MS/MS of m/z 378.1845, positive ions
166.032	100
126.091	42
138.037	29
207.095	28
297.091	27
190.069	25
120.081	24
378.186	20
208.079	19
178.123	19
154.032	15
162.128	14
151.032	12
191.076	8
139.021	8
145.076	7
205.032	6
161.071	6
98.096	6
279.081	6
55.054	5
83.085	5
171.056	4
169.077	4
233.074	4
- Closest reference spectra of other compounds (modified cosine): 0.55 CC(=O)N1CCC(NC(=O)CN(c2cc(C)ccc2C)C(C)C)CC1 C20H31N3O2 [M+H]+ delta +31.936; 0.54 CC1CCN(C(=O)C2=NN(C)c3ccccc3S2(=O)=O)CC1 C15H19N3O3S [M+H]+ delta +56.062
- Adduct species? [M+H]+
- Formula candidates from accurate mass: C19H27N3O3S (-0.2 ppm), C19H24F5NO (-1.5 ppm), C14H28ClN7OS (+2.0 ppm), C12H24FN9O2S (+3.9 ppm); 38 CHNOPSFCl formulas within 5 ppm
- Give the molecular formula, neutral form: C19H27N3O3S
- Common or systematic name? 1-AZEPANYL(1-BUTYL-7-METHYL-4,4-DIOXIDO-1H-4,1,2-BENZOTHIADIAZIN-3-YL)METHANONE
- Putative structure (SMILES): CCCCN1N=C(C(=O)N2CCCCCC2)S(=O)(=O)c2ccc(C)cc21
- Instrument: Orbitrap ID-X
- Collision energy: NCE 30%
